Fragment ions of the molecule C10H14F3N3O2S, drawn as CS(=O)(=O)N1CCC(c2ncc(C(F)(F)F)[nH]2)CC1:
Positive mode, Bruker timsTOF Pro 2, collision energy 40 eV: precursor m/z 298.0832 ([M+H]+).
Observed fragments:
strong (>30%): 163.049
medium (5-30%): 82.066 [C5H8N+] 83.073 [C5H9N+] 137.034 143.043 150.041 176.057 177.064 [C7H8F3N2+] 199.093 278.078 [C10H14F2N3O2S+] 298.085 [C10H15F3N3O2S+]
weak (<5%): 203.080 [C9H10F3N2+]
